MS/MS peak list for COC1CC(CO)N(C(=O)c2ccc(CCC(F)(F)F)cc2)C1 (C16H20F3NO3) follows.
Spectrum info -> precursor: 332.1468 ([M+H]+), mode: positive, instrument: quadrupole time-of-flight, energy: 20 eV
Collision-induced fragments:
82.066 4 C5H8N+
114.092 49 C6H12NO+
201.053 91 C10H8F3O+
314.137 24 C16H19F3NO2+
332.147 100 C16H21F3NO3+
